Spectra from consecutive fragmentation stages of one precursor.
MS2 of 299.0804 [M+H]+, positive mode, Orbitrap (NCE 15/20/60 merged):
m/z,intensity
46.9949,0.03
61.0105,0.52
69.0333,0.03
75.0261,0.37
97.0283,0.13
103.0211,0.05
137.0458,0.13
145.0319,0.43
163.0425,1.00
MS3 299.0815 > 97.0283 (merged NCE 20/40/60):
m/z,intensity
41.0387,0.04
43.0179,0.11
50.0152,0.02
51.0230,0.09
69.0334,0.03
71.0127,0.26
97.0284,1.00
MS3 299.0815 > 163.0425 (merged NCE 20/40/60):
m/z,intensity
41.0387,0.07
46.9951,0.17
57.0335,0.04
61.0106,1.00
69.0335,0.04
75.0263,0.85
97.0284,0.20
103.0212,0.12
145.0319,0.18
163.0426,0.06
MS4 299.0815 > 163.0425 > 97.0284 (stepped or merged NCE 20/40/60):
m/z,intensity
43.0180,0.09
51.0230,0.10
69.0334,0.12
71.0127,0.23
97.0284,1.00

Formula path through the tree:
C11H15N4O4S+ -(C6H10N4O2S)-> C5H5O2+
C11H15N4O4S+ -(C5H4N4O)-> C6H11O3S+ -(CH6OS)-> C5H5O2+
{"formula": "C11H14N4O4S", "class": "5-deoxy-5-thionucleosides", "smiles": "CSCC1OC(n2cnc3c(=O)nc[nH]c32)C(O)C1O", "name": "5'-Methylthioinosine"}
